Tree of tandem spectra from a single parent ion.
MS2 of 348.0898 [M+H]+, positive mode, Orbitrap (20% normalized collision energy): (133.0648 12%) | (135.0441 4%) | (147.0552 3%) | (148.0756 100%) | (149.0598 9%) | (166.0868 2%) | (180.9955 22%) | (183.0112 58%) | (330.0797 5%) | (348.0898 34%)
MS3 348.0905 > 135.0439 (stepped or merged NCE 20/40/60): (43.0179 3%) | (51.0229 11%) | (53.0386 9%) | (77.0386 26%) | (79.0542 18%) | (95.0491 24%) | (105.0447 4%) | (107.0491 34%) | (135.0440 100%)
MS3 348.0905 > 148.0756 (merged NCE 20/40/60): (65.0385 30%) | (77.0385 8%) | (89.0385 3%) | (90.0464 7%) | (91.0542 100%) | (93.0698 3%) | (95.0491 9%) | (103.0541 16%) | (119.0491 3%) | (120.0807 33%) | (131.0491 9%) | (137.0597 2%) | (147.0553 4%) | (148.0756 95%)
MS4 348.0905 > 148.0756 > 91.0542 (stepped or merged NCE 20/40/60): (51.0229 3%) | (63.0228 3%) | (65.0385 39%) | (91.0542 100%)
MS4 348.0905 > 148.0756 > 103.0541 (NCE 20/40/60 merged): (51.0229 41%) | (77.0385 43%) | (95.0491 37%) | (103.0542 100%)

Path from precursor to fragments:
C17H18NO5S+ -(C9H11NO3S)-> C8H7O2+
C17H18NO5S+ -(C8H8O4S)-> C9H10NO+ -(C2H3NO)-> C7H7+
C17H18NO5S+ -(C8H8O4S)-> C9H10NO+ -(CH3NO)-> C8H7+
{"formula": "C17H17NO5S", "smiles": "O=C(O)c1cccc(CCNS(=O)(=O)c2ccc3c(c2)CCO3)c1"}
